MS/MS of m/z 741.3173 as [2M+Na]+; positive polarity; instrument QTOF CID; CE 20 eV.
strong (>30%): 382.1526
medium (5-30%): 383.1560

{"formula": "C22H21N3O2"}
